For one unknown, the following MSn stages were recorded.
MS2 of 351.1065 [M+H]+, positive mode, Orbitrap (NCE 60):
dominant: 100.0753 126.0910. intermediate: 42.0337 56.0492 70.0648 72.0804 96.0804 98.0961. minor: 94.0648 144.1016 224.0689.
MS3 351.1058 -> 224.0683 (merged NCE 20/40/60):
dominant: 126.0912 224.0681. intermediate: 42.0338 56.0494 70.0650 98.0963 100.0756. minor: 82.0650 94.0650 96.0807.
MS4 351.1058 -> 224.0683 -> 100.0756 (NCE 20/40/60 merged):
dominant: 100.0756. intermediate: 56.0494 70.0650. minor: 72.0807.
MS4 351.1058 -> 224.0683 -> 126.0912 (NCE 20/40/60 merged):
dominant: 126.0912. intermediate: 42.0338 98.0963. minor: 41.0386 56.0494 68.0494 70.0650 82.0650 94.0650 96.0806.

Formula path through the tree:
C11H20N4O7P+ -(C4H5N3O2)-> C7H15NO5P+ -(C2H5O4P)-> C5H10NO+
C11H20N4O7P+ -(C4H5N3O2)-> C7H15NO5P+ -(H3O4P)-> C7H12NO+
formula: C11H19N4O7P
smiles: Cc1ncc([N+](=O)[O-])n1CC(CN1CCOCC1)OP(=O)(O)O
name: Dextrorotation nimorazole phosphate ester
